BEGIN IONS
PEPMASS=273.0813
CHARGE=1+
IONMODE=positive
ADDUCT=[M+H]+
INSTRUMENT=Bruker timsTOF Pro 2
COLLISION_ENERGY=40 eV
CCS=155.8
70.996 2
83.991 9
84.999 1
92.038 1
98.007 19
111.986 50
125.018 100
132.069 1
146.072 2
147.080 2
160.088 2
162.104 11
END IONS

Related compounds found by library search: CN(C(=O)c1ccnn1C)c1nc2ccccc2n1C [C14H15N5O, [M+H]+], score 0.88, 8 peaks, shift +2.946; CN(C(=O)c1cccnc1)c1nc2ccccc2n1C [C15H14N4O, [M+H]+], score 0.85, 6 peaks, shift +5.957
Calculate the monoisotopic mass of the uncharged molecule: 272.0732
Formula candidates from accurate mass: C10H10F6N2 (-2.9 ppm), C13H12N4OS (+3.1 ppm), C10H18F2O2S2 (+8.8 ppm); 34 CHNOPSFCl formulas within 10 ppm
Which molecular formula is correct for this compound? C13H12N4OS
Fragment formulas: 162.104 C9H12N3+, 125.018 C5H5N2S+, 111.986 C4H2NOS+, 83.991 C3H2NS+
Structure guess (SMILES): CN(C(=O)c1cscn1)c1nc2ccccc2n1C
